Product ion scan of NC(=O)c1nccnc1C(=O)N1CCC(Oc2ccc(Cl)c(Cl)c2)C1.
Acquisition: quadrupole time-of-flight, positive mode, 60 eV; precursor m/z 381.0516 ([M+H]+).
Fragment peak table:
79.0291 | 100 "C4H3N2+"; 119.0501 | 66 "C8H7O+"; 132.9611 | 19 "C5H3Cl2+"; 147.0430 | 26; 158.9770 | 100 "C7H5Cl2+"; 162.0300 | 87 "C7H4N3O2+"; 202.0618 | 20 "C10H8N3O2+".
CCS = 179.3
